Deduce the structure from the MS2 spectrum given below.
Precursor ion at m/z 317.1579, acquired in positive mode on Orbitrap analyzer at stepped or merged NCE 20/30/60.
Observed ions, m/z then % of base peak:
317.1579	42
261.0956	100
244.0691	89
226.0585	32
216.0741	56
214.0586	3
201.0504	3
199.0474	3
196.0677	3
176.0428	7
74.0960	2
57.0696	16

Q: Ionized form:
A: [M+H]+
Q: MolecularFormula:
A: C14H19F3N4O
Q: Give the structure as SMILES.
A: c1(N2CCC(C(=O)NC(C)(C)C)C2)nccc(C(F)(F)F)n1
